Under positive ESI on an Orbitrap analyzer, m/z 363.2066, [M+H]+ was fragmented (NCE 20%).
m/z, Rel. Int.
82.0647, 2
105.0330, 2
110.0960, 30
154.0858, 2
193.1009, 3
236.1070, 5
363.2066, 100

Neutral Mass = 362.1994
Candidate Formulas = C15H27F5N2O2 (+0.2 ppm), C23H26N2O2 (-0.3 ppm), C17H31ClF4O (-1.7 ppm), C20H27FN2O3 (-3.4 ppm), C16H23FN8O (+4.0 ppm); 21 CHNOPSFCl formulas within 5 ppm
Formula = C23H26N2O2
Fragments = 236.1070 C16H14NO+, 193.1009 C15H13+, 110.0960 C7H12N+
Groups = tertiary amine, carbamate, benzene ring, piperidine
Smiles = O=C(OC1CN2CCC1CC2)N1CCc2ccccc2C1c1ccccc1
Name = Solifenacin
